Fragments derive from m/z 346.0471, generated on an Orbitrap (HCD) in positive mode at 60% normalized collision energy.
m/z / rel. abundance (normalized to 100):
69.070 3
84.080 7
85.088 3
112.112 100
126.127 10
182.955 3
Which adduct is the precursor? [M+H]+
Neutral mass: 345.0398
Which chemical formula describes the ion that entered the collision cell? C14H21BrNO2S+
Fragment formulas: 126.127 C8H16N+; 112.112 C7H14N+; 84.080 C5H10N+
Peak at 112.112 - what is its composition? C7H14N+
The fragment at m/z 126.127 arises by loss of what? C6H5BrO2S
Characteristic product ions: 84.080 = tetrahydropyridinium (piperidine type)
Formula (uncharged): C14H20BrNO2S
Rings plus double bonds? 5
Which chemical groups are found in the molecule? tertiary amine, benzene ring, piperidine, aryl bromide
Predicted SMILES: CC(CS(=O)(=O)c1ccc(Br)cc1)N1CCCCC1
